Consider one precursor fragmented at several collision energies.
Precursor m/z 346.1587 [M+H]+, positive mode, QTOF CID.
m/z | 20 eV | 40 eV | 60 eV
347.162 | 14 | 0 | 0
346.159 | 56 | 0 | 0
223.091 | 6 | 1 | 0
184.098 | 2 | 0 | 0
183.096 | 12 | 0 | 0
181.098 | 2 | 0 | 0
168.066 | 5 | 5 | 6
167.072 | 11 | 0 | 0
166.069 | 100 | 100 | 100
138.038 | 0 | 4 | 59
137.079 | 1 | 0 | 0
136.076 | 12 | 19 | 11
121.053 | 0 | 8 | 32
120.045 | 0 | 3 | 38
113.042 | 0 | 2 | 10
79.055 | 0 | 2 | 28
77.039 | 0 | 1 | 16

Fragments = 183.096 C9H15N2S+; 166.069 C9H12NS+; 138.038 C7H8NS+; 136.076 C8H10NO+; 121.053 C7H7NO+; 120.045 C7H6NO+; 79.055 C6H7+; 77.039 C6H5+
Formula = C18H23N3O2S
Smiles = COc1ccccc1NCC(=O)NC(C)c1nc2c(s1)CCCC2
